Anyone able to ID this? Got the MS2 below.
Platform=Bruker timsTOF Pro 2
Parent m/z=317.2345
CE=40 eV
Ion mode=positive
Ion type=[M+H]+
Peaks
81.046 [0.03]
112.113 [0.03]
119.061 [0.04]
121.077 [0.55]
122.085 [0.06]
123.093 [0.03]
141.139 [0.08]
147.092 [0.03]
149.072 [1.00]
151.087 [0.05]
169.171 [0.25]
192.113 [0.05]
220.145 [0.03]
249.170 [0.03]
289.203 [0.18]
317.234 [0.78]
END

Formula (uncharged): C18H28N4O. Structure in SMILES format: C1CCC(C(=O)N2CCCN(CC3CCC3)CC2)n2ccnc21.
